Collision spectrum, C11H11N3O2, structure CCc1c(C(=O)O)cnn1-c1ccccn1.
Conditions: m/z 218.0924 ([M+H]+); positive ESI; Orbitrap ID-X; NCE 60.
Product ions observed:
high, 30-100% at m/z 78.0336 [C5H4N+]; 96.0441.
mid, 5-30% at m/z 51.0228; 117.0571; 130.0649.
low, 0-5% at m/z 80.0492 [C5H6N+]; 91.0539; 95.0602 [C5H7N2+]; 105.0445 [C6H5N2+]; 110.0598; 118.0648; 119.0601; 121.0394 [C6H5N2O+]; 131.0727; 132.0680; 142.0524 [C9H6N2+]; 145.0759; 146.0710 [C8H8N3+]; 159.0789 [C9H9N3+].
